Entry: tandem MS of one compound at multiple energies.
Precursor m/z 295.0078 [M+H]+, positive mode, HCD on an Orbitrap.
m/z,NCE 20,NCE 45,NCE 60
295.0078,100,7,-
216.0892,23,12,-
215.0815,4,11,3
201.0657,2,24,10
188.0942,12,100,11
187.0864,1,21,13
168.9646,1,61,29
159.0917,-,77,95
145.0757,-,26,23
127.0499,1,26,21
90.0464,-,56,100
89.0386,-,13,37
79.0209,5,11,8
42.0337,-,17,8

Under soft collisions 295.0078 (C12H12BrN2O2+) leads; under hard collisions 90.0464 (C7H6+) leads.
Formula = C12H11BrN2O2
Smiles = Cc1cc(Oc2nccn(C)c2=O)ccc1Br
